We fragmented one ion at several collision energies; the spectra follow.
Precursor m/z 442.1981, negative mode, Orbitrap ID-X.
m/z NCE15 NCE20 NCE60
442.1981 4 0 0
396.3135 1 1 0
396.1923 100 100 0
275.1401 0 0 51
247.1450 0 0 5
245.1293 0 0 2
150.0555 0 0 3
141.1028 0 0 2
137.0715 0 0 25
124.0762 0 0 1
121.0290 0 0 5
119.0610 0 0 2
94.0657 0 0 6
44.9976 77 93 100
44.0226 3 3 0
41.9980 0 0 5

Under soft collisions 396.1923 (C22H26N3O4-) leads; under hard collisions 44.9976 (CHO2-) leads.
- State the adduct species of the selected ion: [M+HCOO]-
- Fragment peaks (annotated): 396.1923 C22H26N3O4-, 275.1401 C15H19N2O3-, 137.0715 C7H9N2O-, 44.9976 CHO2-
- Formula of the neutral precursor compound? C22H27N3O4
- Report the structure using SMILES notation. Cc1cc(C)c(C(=O)N2CCC(CC(=O)NCc3ccc4c(c3)OCO4)CC2)[nH]1
- Chemical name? N-[(2H-1,3-BENZODIOXOL-5-YL)METHYL]-2-[1-(3,5-DIMETHYL-1H-PYRROLE-2-CARBONYL)PIPERIDIN-4-YL]ACETAMIDE
